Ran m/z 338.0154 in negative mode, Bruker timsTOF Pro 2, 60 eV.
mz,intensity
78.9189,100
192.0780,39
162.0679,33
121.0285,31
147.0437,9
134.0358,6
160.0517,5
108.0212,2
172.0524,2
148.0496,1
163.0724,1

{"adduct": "[M-H]-", "formula": "C13H14BrN3O3", "smiles": "O=C(Nc1cc(C2CCCOC2)[nH]n1)c1ccc(Br)o1"}
